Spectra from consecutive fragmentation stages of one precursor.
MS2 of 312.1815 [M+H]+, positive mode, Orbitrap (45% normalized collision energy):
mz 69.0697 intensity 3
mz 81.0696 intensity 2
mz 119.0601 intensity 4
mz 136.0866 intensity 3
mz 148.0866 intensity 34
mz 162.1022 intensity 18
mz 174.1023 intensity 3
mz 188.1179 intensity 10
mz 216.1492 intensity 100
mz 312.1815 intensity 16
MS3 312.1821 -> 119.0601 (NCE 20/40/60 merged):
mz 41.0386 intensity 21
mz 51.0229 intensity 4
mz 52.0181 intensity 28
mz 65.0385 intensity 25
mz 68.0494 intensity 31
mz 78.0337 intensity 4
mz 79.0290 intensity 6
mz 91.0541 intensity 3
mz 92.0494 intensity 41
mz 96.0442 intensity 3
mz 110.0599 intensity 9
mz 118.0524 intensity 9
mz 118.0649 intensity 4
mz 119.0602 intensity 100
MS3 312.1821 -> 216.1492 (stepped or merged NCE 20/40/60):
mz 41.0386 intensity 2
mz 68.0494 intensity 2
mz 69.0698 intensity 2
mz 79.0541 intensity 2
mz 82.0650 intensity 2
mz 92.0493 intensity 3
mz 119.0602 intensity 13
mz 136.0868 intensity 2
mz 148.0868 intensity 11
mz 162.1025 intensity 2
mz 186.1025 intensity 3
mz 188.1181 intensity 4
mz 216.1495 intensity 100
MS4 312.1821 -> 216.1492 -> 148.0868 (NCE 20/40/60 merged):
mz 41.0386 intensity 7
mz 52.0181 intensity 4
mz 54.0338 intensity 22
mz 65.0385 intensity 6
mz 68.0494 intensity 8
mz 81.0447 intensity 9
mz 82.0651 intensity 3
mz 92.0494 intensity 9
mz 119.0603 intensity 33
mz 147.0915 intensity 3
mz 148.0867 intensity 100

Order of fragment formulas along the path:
C17H22N5O+ -(C10H15N3O)-> C7H7N2+
C17H22N5O+ -(C4H4N2O)-> C13H18N3+ -(C5H8)-> C8H10N3+
1. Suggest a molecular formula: C17H21N5O
2. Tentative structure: C1CC1c1nccc(N2CCC(COc3cnccn3)CC2)n1
